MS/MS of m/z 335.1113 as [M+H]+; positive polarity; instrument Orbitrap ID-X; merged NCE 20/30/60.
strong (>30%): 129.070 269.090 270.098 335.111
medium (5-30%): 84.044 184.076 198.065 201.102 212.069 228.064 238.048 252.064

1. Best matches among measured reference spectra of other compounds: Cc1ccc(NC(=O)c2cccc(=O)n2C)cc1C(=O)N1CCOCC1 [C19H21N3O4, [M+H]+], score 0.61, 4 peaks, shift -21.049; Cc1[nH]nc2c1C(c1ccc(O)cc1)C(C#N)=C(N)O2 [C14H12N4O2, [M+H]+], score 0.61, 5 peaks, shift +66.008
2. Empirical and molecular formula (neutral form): C16H13F3N4O
3. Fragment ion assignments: 270.098 C13H13F3N2O+; 269.090 C13H12F3N2O+; 252.064 C13H9F3NO+; 238.048 C12H7F3NO+; 201.102 C12H13N2O+; 184.076 C12H10NO+
4. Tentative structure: Cc1nn(C)c2c1C(c1ccc(C(F)(F)F)cc1)C(C#N)=C(N)O2
5. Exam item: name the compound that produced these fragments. BQU57
